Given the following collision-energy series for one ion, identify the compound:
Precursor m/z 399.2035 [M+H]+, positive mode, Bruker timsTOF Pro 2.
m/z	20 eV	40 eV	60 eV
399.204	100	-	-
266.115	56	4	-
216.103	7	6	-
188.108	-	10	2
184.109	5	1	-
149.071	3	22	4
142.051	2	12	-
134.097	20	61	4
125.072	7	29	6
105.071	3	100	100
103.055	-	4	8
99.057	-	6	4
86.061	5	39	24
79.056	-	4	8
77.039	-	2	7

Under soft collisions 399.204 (C21H27N4O4+) leads; under hard collisions 105.071 (C8H9+) leads.
Fragments	266.115 C12H16N3O4+, 149.071 C8H9N2O+, 142.051 C6H8NO3+, 134.097 C9H12N+, 125.072 C6H9N2O+, 105.071 C8H9+, 86.061 C4H8NO+
Formula	C21H26N4O4
Smiles	CCc1nnc(C2CC(O)CN2C(=O)C2CC(=O)N(CCc3ccccc3)C2)o1
